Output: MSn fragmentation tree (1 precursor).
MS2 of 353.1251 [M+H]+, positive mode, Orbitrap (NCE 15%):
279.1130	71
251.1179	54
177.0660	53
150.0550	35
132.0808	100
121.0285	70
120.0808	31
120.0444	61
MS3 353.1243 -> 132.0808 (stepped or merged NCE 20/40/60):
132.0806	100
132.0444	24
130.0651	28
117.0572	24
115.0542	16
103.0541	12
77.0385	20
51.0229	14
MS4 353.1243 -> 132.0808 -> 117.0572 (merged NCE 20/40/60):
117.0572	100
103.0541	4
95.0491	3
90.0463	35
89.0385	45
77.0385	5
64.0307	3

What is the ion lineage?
C18H17N4O4+ -(C9H7N3O4)-> C9H10N+ -(CH3)-> C8H7N+
1. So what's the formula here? C18H16N4O4
2. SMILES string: O=C(Cn1nnc2ccccc2c1=O)NC(Cc1ccccc1)C(=O)O
